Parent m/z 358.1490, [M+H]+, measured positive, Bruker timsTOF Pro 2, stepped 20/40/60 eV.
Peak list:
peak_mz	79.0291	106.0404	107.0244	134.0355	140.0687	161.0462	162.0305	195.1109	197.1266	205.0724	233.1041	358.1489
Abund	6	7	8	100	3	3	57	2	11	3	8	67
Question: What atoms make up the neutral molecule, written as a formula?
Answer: C15H18F3N5O2
Question: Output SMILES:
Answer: CC1CN(CC(F)(F)F)CCN(C(=O)c2ccc3[nH]c(=O)[nH]c3n2)C1
